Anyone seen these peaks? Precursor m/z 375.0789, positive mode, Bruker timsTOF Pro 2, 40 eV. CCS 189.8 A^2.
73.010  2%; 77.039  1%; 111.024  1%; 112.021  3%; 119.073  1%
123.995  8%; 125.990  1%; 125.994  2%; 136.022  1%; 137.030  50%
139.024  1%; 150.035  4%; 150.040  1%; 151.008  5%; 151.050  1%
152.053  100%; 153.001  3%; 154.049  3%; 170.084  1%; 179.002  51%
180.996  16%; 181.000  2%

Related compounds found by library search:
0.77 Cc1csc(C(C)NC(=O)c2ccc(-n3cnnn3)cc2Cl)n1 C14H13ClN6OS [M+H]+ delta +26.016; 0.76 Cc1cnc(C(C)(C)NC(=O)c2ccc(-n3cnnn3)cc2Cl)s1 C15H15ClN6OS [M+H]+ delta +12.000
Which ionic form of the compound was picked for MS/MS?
[M+H]+
Determine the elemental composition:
C16H15ClN6OS
Lost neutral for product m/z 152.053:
C8H6ClN5O
Enter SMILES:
Cc1csc(C2(NC(=O)c3ccc(-n4cnnn4)cc3Cl)CCC2)n1
